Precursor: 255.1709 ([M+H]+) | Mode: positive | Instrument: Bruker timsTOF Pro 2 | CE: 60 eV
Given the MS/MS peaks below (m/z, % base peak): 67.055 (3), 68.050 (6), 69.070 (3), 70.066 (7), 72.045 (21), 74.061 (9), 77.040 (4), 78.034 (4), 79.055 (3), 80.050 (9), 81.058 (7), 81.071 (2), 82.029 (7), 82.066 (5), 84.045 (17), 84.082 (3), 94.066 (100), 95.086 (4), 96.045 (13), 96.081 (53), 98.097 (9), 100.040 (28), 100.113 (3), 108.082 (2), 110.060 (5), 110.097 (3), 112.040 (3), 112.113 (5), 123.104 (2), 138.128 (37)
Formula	C13H22N2O3
Smiles	CC1CCN(CC(O)CN2C(=O)CCC2=O)CC1
